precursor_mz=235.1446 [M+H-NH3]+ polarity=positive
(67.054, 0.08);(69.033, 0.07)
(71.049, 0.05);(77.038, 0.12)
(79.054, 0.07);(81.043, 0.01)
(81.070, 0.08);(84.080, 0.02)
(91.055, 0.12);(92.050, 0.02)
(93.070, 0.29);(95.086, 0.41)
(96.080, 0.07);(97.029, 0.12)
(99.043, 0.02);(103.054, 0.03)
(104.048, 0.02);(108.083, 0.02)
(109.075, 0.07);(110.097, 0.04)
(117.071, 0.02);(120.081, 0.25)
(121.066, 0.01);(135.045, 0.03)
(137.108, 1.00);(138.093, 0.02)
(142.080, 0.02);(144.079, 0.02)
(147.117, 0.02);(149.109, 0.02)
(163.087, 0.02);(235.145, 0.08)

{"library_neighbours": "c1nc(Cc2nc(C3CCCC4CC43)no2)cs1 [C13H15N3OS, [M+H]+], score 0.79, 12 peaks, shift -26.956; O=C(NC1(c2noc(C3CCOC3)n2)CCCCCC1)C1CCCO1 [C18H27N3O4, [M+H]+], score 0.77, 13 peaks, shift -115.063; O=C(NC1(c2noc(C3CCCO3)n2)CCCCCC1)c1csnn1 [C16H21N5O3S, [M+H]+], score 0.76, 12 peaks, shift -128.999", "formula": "C13H21N3O2", "fragments": "137.108 C8H13N2+, 95.086 C7H11+, 93.070 C7H9+", "smiles": "NC1(c2noc(C3CCOC3)n2)CCCCCC1", "instrument": "Bruker timsTOF Pro 2", "collision_energy": "40 eV", "ccs": "152.5"}
